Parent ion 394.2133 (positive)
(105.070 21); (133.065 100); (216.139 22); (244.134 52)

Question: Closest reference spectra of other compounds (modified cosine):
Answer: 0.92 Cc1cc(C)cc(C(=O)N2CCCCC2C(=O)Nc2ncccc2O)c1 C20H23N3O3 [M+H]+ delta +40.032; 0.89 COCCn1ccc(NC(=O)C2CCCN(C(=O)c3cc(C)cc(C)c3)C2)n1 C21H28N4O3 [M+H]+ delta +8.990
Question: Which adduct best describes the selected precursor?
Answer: [M+H]+
Question: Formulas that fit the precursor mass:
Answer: C23H27N3O3 (+2.0 ppm), C17H29F2N3O5 (-3.8 ppm), C16H32FN5OS2 (+7.1 ppm); 61 CHNOPSFCl formulas within 10 ppm
Question: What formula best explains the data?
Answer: C23H27N3O3
Question: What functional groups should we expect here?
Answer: amide; benzene ring; piperidine
Question: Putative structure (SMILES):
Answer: Cc1cc(C)cc(C(=O)N2CCCCC2C(=O)NCc2cccc(C(N)=O)c2)c1
Question: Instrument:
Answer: Bruker timsTOF Pro 2
Question: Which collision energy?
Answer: stepped 20/40/60 eV
Question: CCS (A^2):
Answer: 193.4
